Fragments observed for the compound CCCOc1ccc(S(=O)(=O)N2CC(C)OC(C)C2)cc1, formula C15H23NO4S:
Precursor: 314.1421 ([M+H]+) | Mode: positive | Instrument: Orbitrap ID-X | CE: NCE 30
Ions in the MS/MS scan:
(58.0648 5) (70.0648 4) (71.0725 2) (98.0960 41) (109.0280 18) (111.0438 3) (114.0909 19) (115.0987 6) (141.0001 4) (151.0749 7) (153.0905 8) (156.9949 37) (183.0471 3) (199.0419 100)
